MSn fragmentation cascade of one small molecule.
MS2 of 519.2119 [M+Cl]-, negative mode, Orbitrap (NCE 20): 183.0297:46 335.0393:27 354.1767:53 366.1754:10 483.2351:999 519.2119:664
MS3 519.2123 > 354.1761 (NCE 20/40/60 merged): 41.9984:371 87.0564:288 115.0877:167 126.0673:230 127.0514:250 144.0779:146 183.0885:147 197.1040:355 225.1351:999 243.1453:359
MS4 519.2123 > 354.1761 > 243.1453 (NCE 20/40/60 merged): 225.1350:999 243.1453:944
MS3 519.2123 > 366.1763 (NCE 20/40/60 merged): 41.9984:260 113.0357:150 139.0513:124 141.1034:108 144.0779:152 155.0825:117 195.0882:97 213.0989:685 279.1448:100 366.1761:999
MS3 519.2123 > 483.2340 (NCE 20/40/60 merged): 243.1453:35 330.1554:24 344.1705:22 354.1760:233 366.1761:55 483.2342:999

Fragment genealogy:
C24H32ClN6O5- -(C8H8ClN)-> C16H24N5O5-
C24H32ClN6O5- -(ClH)-> C24H31N6O5-
formula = C24H32N6O5
smiles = CC1NC(=O)CNC(=O)C(C(C)C)NC(=O)C(C)NC(=O)C(Cc2c[nH]c3ccccc23)NC1=O
